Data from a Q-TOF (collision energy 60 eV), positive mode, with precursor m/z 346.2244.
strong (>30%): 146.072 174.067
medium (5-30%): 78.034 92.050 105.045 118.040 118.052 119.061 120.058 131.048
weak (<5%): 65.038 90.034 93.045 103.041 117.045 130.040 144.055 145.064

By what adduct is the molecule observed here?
[M+H]+
MONOISOTOPIC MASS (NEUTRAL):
345.2165
Formula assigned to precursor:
C18H28N5O2+
Annotated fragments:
174.067 C9H8N3O+, 146.072 C8H8N3+, 119.061 C7H7N2+, 105.045 C6H5N2+, 92.050 C6H6N+
What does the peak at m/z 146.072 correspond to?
C8H8N3+
Precursor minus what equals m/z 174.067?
C9H20N2O
Predicted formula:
C18H27N5O2
RDBE:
8
Moieties:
amide; tertiary amine; pyridine; morpholine; pyrazole
Output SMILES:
Cc1nn(C)c2ncc(C(=O)NCC3CN(CC(C)C)CCO3)cc12
